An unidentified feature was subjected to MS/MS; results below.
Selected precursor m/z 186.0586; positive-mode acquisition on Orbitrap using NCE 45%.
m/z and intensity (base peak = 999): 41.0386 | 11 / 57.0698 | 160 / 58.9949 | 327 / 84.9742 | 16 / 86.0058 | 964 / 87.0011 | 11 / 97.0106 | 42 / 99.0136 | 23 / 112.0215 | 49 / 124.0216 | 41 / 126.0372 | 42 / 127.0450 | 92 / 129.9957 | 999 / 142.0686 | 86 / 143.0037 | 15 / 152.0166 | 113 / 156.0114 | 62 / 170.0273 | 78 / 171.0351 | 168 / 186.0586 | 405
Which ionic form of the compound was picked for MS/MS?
[M+H]+
How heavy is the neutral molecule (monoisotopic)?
185.0510
Give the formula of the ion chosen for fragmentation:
C8H12NO2S+
Annotated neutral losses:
CH3 (a methyl radical) to 171.0351; CO2 (carbon dioxide) to 142.0686; C4H8 (butene) to 129.9957
Characteristic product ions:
57.0698 = butyl cation
What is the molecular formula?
C8H11NO2S
Note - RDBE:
4
Annotated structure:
CC(C)(C)c1ncsc1C(=O)O
